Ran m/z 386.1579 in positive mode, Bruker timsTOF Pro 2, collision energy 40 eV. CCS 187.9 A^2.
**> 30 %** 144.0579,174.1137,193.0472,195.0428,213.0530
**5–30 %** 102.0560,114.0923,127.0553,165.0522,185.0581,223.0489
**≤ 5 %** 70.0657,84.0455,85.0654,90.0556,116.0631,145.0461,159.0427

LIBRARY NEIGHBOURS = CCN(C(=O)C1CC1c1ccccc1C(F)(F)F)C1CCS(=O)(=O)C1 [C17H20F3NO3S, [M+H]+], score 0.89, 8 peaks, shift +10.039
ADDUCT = [M+H]+
NEUTRAL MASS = 385.1501
FORMULA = C19H22F3NO4
SMILES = O=C(O)CCN(C(=O)C1CC1c1cccc(C(F)(F)F)c1)C1CCOCC1
